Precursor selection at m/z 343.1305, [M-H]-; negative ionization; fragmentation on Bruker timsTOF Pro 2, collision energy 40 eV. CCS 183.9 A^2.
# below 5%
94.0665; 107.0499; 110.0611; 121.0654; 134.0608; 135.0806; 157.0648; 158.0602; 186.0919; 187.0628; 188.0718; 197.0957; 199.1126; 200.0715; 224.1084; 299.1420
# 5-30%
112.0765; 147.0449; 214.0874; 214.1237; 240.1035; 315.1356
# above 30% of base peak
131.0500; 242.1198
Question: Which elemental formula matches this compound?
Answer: C18H20N2O5
Question: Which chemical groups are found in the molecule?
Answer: carboxylic acid, amide, benzene ring, piperidine, furan
Question: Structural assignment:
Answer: CNC(=O)C1CCC(C(=O)O)N(C(=O)c2coc3c(C)cccc23)C1
